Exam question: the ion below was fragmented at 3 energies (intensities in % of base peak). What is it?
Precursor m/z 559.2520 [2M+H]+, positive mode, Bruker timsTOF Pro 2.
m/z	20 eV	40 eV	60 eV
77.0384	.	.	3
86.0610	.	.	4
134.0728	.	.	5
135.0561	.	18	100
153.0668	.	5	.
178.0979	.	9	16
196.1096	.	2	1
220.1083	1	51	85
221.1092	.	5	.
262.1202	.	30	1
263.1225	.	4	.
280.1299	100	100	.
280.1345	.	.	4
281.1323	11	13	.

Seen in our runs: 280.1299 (C13H18N3O4+) tops the low-energy scan, 135.0561 (C7H7N2O+) tops the high-energy scan.
{"formula": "C13H17N3O4", "smiles": "O=C(O)CC1COCCN1C(=O)c1cc(C2CC2)[nH]n1"}
